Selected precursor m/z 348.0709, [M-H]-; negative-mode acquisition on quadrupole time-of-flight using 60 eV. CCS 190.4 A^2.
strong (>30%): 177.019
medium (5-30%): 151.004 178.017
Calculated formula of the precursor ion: C17H15FNO4S-
Identify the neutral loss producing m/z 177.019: C7H9NO4
So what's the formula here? C17H16FNO4S
SMILES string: O=C(O)CC1CN(C(=O)c2ccc(-c3ccc(F)cc3)s2)CCO1
